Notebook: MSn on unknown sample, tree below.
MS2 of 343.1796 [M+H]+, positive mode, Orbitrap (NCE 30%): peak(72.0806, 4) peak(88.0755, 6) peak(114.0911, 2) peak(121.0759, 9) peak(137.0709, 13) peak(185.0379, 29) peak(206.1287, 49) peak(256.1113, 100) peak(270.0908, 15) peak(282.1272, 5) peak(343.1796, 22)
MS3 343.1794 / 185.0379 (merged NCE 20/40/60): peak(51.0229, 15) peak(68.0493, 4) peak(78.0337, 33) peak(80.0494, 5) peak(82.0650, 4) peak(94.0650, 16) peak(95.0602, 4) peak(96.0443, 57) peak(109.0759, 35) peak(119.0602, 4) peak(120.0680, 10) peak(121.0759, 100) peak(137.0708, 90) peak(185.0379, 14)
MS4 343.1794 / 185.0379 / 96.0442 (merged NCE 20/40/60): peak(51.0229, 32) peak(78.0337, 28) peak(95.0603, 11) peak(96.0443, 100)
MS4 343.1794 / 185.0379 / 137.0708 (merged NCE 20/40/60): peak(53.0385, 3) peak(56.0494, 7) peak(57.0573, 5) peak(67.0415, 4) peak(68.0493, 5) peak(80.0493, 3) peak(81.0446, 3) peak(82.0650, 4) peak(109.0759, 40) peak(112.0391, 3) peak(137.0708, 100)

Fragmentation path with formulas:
C15H27N4O3S+, minus C8H18N2O gives C7H9N2O2S+, minus C2H3NOS gives C5H6NO+
C15H27N4O3S+, minus C8H18N2O gives C7H9N2O2S+, minus OS gives C7H9N2O+
1. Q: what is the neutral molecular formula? C15H26N4O3S
2. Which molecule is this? N,N-diethyl-6-[4-(2-hydroxyethyl)-1-piperazinyl]-3-pyridinesulfonamide
3. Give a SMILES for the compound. CCN(CC)S(=O)(=O)c1ccc(N2CCN(CCO)CC2)nc1
